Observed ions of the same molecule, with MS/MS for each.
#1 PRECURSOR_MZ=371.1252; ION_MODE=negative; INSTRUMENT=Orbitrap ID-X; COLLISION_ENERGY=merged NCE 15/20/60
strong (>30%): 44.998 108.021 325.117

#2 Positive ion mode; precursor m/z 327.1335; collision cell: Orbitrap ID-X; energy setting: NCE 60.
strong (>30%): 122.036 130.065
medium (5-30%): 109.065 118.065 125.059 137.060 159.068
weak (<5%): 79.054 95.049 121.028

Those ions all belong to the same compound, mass 326.1270 from 371.1252 as [M+HCOO]-; 326.1262 from 327.1335 as [M+H]+.
formula	C18H18N2O4
fragments	from the [M+HCOO]- precursor, 108.021 C6H4O2-
smiles	COc1ccccc1OCC(=O)N1c2ccccc2CC1C(N)=O
